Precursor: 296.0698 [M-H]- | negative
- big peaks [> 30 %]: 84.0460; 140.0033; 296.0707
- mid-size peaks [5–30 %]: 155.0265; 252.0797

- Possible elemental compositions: C14H16ClNO4 (+1.0 ppm), C12H18ClF2NOS (+1.7 ppm), C10H17FNO6P (-2.3 ppm); 45 CHNOPSFCl formulas within 10 ppm
- Which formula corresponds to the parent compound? C14H16ClNO4
- Main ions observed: 252.0797 C13H15ClNO2-; 155.0265 C8H8ClO-; 140.0033 C7H5ClO-; 84.0460 C4H6NO-
- 2D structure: COc1ccc(CCNC(=O)C2(C(=O)O)CC2)c(Cl)c1
- Instrument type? Bruker timsTOF Pro 2
- Which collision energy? 20/40/60 eV combined
- CCS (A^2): 170.2
